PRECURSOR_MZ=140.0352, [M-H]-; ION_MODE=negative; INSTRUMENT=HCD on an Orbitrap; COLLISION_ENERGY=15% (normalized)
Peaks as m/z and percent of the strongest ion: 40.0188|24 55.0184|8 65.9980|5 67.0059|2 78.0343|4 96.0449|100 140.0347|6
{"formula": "C6H7NO3", "precursor_ion": "C6H6NO3-", "smiles": "CCc1oncc1C(=O)O"}
